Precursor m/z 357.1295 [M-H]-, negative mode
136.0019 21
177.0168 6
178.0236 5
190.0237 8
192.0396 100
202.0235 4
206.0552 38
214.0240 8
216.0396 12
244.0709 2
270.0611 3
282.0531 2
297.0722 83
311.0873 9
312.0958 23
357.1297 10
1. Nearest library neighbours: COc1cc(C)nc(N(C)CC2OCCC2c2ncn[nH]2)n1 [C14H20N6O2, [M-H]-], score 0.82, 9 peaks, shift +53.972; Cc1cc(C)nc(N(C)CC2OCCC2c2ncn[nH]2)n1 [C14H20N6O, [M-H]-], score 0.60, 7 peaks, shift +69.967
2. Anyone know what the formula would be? C14H17F3N6O2
3. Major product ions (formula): 311.0873 C12H10F3N6O-; 297.0722 C11H8F3N6O-; 216.0396 C8H5F3N3O-; 214.0240 C8H3F3N3O-; 206.0552 C7H7F3N3O-; 202.0235 C7H3F3N3O-; 192.0396 C6H5F3N3O-; 190.0237 C6H3F3N3O-
4. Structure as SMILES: c1(C(F)(F)F)cc(OC)nc(N(C)CC2OCCC2c2ncn[nH]2)n1
5. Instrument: Bruker timsTOF Pro 2
6. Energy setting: 40 eV
7. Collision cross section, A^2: 177.5
